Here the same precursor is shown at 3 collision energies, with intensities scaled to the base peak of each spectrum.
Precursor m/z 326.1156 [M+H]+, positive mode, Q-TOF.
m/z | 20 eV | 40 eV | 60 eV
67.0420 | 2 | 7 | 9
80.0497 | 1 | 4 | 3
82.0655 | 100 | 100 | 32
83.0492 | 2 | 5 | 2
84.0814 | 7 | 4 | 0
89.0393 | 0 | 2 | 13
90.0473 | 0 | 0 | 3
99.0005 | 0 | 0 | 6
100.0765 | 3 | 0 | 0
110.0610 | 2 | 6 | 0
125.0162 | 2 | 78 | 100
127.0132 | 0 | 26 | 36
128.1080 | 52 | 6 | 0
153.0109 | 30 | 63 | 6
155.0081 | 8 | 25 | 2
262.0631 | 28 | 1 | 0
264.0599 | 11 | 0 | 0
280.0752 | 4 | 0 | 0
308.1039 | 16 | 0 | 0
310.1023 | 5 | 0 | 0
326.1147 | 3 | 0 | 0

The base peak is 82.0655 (C5H8N+) when the collision energy is low and 125.0162 (C7H6Cl+) when it is high.
Annotate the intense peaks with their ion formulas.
308.1039 C16H19ClNO3+, 262.0631 C14H13ClNO2+, 153.0109 C8H6ClO+, 128.1080 C7H14NO+, 125.0162 C7H6Cl+, 89.0393 C7H5+, 82.0655 C5H8N+
Based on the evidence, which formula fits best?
C16H20ClNO4
Inferred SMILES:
C1(OCC)CC(O)(CNC(=O)C2COc3ccc(Cl)cc32)C1
